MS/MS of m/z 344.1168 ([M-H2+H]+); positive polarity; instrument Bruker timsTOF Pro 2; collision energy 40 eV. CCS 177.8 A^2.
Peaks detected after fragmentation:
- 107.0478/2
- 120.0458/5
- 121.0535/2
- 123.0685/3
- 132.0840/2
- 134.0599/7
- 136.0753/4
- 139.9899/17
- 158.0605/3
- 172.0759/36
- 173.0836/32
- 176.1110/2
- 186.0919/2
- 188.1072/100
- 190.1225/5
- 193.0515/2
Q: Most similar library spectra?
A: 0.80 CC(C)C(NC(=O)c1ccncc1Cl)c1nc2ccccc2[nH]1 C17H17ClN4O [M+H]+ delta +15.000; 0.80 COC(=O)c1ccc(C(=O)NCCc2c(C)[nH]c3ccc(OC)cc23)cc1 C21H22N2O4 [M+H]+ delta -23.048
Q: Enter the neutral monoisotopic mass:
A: 345.1244
Q: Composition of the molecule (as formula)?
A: C18H20ClN3O2
Q: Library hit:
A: 3-chloro-N-{[1-(2-methoxyphenyl)pyrrolidin-3-yl]methyl}pyridine-4-carboxamide
Q: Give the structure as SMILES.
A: COc1ccccc1N1CCC(CNC(=O)c2ccncc2Cl)C1
